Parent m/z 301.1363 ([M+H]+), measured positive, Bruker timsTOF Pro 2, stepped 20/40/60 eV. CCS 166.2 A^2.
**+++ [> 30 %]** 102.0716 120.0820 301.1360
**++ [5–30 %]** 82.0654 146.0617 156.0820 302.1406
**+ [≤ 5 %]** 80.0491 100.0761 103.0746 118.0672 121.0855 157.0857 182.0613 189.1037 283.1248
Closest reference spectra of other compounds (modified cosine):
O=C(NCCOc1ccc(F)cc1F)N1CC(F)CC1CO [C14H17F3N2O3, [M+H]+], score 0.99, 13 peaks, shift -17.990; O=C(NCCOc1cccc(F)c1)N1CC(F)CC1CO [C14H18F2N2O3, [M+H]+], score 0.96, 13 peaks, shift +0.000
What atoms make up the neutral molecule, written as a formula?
C14H18F2N2O3
MS2 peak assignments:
156.0820 C8H11FNO+, 120.0820 C5H11FNO+, 102.0716 C5H9FN+
What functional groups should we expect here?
alcohol, urea, benzene ring, pyrrolidine, aryl fluoride
Top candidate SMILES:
O=C(NCCOc1ccccc1F)N1CC(F)CC1CO
